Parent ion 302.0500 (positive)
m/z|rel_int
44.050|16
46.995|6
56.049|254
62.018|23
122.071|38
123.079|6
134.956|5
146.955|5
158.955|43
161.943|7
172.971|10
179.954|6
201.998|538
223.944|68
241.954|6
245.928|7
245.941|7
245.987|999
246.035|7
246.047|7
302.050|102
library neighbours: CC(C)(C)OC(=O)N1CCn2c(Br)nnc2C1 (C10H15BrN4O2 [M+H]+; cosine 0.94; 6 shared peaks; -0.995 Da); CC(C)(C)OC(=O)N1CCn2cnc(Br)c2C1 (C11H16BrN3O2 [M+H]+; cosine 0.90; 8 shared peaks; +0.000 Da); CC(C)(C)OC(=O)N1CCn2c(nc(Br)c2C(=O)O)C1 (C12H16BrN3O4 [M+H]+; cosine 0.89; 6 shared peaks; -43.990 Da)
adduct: [M+H]+
formula: C11H16BrN3O2
groups: carbamate; imidazole; aryl bromide
smiles: CC(C)(C)OC(=O)N1CCn2c(Br)cnc2C1
instrument: Orbitrap ID-X
collision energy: stepped or merged NCE 15/20/60
